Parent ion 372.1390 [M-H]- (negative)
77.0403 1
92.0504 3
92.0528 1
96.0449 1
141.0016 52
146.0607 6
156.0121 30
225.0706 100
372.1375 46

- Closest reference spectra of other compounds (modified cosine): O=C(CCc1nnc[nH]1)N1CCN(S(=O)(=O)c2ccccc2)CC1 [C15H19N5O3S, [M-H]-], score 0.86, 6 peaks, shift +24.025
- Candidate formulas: C19H23N3O3S (+0.7 ppm), C22H19F4N (+2.4 ppm), C16H21F6NO2 (-3.7 ppm), C14H27ClF2N3O2P (-9.3 ppm); 85 CHNOPSFCl formulas within 10 ppm
- Write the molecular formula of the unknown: C19H23N3O3S
- Formula, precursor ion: C19H22N3O3S-
- Annotate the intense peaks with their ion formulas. 225.0706 C10H13N2O2S-, 156.0121 C6H6NO2S-, 141.0016 C6H5O2S-
- Tentative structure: O=C(CCN1CCN(S(=O)(=O)c2ccccc2)CC1)Nc1ccccc1
- Which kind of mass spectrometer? Bruker timsTOF Pro 2
- Energy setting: 20/40/60 eV combined
- Collision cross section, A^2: 182.5
